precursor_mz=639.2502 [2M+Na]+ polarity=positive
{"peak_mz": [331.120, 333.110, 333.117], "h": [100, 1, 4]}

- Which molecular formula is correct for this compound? C14H20N4O2S
- Instrument: Bruker timsTOF Pro 2
- CE: 20 eV
- CCS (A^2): 271.3
